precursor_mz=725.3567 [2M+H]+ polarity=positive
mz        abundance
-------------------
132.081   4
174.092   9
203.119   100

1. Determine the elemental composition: C21H22N4O2
2. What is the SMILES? CC(=O)Nc1cccc2c1CCN(Cc1nc(-c3cccc(C)c3)no1)C2
3. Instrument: Bruker timsTOF Pro 2
4. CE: 60 eV
5. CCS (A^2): 262.5
